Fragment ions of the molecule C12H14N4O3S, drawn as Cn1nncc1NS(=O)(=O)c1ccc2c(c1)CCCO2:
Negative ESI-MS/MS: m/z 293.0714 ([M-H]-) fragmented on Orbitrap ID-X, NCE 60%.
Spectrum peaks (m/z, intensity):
m/z (Th) | 63.9620 | 197.0280 | 133.0658 | 121.0293 | 147.0451 | 168.9966 | 153.0015 | 61.9702 | 119.0501 | 149.0607
rel. int. | 100 | 78 | 21 | 11 | 6 | 6 | 5 | 4 | 3 | 2
ann | O2S- | C9H9O3S- | C9H9O- | - | - | C7H5O3S- | C7H5O2S- | NOS- | C8H7O- | -
